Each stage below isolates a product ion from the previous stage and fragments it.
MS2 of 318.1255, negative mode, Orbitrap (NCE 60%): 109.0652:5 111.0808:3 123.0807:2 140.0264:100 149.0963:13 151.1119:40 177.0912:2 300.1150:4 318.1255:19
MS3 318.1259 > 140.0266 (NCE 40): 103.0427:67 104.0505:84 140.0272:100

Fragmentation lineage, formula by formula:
C18H21ClNO2- -(C11H14O2)-> C7H7ClN-
1. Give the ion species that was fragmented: [M-H]-
2. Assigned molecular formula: C18H22ClNO2
3. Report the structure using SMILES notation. Cc1c(Cl)cccc1NC(=O)C12CCC(C)(C(=O)C1)C2(C)C
